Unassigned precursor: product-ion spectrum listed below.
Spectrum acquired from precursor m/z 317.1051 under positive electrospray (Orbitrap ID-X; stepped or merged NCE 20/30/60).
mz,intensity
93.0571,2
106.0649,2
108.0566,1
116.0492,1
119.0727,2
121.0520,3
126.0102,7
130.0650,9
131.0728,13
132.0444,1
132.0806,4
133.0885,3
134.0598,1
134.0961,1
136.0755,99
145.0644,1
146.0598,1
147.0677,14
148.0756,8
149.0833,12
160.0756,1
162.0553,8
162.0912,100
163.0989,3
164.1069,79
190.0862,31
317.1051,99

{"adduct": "[M+H]+", "formula": "C17H17ClN2O2", "smiles": "c1cc(OC)cc2c1N(C(=O)Nc1ccc(Cl)cc1)CCC2"}
